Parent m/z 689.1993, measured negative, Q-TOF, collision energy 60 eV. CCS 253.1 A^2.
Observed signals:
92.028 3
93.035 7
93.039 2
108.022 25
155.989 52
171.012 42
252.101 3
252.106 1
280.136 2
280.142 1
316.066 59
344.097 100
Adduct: [2M-H]-
Formula: C18H19NO4S
Fragments: 344.097 C18H18NO4S-; 316.066 C16H14NO4S-; 171.012 C7H7O3S-; 155.989 C6H4O3S-; 93.035 C6H5O-
Groups: amide; sulfone; phenol; benzene ring
Smiles: O=C(CS(=O)(=O)c1ccc(O)cc1)NC1(c2ccccc2)CCC1
